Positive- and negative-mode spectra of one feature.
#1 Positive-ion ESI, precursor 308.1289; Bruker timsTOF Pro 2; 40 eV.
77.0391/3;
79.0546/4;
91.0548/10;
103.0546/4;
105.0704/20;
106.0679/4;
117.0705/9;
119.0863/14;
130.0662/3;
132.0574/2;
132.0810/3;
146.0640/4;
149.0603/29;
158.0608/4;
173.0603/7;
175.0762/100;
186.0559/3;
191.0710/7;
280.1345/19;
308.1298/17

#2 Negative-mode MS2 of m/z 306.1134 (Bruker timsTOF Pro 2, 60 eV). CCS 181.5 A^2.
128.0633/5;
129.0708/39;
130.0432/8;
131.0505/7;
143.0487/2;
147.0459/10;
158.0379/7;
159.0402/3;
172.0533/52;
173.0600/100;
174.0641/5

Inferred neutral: 307.1216 from 308.1289 as [M+H]+, 307.1207 from 306.1134 as [M-H]-
Formula	C19H17NO3
Fragments	from the [M-H]- precursor, 173.0600 C11H9O2-; 172.0533 C11H8O2-; 131.0505 C9H7O-; 130.0432 C9H6O-; 129.0708 C10H9-
Smiles	Cc1cccc(NC(=O)c2cc(=O)c3c(C)cc(C)cc3o2)c1
Name	5,7-dimethyl-N-(3-methylphenyl)-4-oxo-4H-chromene-2-carboxamide
